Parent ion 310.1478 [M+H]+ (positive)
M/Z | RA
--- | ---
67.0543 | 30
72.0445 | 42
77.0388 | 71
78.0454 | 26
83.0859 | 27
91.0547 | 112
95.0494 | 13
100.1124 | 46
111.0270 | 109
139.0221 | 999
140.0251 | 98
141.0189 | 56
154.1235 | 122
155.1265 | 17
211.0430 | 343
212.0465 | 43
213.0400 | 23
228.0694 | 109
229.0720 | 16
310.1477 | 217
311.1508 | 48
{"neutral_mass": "309.1399", "formula": "C16H23NO3S", "groups": "amide; sulfone; benzene ring", "name": "N-cyclohexyl-3-(4-methylbenzenesulfonyl)propanamide", "smiles": "Cc1ccc(S(=O)(=O)CCC(=O)NC2CCCCC2)cc1", "instrument": "Bruker timsTOF Pro 2", "collision_energy": "stepped 20/40/60 eV", "ccs": "178.6"}
